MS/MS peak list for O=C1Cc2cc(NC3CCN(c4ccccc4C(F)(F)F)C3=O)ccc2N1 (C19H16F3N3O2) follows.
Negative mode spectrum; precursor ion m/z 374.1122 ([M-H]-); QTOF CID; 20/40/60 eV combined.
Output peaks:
* 145.0398 = 7
* 146.0481 = 46
* 173.0704 = 4
* 228.0645 = 8
* 374.1133 = 100
Ion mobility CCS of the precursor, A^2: 197.8
